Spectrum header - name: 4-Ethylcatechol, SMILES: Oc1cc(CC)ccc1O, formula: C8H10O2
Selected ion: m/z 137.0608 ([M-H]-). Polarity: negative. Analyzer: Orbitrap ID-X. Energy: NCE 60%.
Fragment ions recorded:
strong (>30%): 122.0365 [C7H6O2-]
medium (5-30%): 93.0338 [C6H5O-] 121.0293 [C7H5O2-] 137.0601 [C8H9O2-]
